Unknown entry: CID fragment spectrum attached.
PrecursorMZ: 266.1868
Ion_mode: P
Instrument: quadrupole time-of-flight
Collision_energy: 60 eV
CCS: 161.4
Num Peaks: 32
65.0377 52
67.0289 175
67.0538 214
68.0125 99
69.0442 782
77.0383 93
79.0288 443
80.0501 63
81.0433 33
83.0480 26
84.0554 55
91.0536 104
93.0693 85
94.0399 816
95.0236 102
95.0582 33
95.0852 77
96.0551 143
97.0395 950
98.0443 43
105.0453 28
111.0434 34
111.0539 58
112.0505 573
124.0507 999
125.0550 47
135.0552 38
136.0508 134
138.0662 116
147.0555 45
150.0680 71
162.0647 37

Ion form [M+H]+; neutral M computed as 266.1868 - 1.0073 = 265.1795.
The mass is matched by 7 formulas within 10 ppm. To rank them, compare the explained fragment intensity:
C14H23N3O2 +1.9 ppm, 95%
C9H24ClN7 +5.1 ppm, 21%
C7H23N9S -0.7 ppm, 19%
C7H20FN9O +7.7 ppm, 19%
C11H24FN3O3 -2.4 ppm, 2%
We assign C14H23N3O2, which fits the MS/MS peaks best (+1.9 ppm; RDBE = 5).
Observed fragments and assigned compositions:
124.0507 C5H6N3O+, loss of C9H18O
97.0395 C4H5N2O+, loss of C10H19NO
94.0399 C4H4N3+, loss of C10H20O2
79.0288 C4H3N2+, loss of C10H21NO2
69.0442 C3H5N2+, loss of C11H19NO2
Conclusion: {1-[3-(propan-2-yloxy)pyrazin-2-yl]azepan-4-yl}methanol, C14H23N3O2, CC(C)Oc1nccnc1N1CCCC(CO)CC1.
